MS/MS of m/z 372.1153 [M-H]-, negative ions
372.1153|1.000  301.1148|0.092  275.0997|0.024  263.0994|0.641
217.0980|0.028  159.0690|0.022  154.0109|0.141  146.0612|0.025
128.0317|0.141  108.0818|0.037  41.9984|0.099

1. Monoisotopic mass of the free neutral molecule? 373.1238
2. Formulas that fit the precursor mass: C12H14F3N9O2 (+0.9 ppm), C9H15F4N9O3 (-2.2 ppm), C19H17F2N3O3 (-3.3 ppm), C20H21FNO3P (-4.6 ppm); 50 CHNOPSFCl formulas within 5 ppm
3. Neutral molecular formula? C19H17F2N3O3
4. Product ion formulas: 154.0109 C7H2F2NO-; 128.0317 C6H4F2N-; 108.0818 C7H10N-; 41.9984 CNO-
5. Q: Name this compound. GLP-26
6. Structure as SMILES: C#CCNC(=O)C(=O)c1c(C)c(C(=O)Nc2ccc(F)c(F)c2)n(C)c1C
7. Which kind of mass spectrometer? Orbitrap ID-X
8. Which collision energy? merged NCE 20/30/60
